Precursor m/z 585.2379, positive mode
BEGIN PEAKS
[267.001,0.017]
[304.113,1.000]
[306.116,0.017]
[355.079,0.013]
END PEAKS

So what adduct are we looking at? [2M+Na]+. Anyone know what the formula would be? C12H18F3NO3. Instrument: Bruker timsTOF Pro 2. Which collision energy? 40 eV. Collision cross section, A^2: 220.2.
